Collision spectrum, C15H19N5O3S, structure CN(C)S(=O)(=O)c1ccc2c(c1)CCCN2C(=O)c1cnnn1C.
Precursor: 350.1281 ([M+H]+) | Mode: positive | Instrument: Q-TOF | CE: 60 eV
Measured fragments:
#1 77.039,"258" (C6H5+)
#2 82.029,"704" (C4H4NO+)
#3 82.041,"288" (C3H4N3+)
#4 103.055,"310" (C8H7+)
#5 104.050,"242"
#6 115.055,"392" (C9H7+)
#7 117.059,"756"
#8 128.058,"302"
#9 130.066,"999" (C9H8N+)
#10 132.045,"418"
#11 142.061,"672"
#12 143.072,"463"
#13 144.081,"377" (C10H10N+)
#14 155.061,"268"
#15 169.077,"937"
